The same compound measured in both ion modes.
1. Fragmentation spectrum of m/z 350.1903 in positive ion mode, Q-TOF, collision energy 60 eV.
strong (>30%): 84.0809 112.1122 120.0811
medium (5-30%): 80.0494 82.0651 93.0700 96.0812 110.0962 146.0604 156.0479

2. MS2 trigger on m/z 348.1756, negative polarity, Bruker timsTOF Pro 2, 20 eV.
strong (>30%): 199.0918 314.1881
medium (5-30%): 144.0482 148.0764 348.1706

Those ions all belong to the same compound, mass 349.1830 from 350.1903 as [M+H]+; 349.1829 from 348.1756 as [M-H]-.
From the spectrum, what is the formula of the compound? C18H27N3O2S. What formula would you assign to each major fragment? from the [M-H]- precursor, 199.0918 C9H15N2OS-; 148.0764 C9H10NO-; 144.0482 C6H10NOS-. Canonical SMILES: CCN1CCCC(NC(=O)CSCC(=O)Nc2ccc(C)cc2)C1.
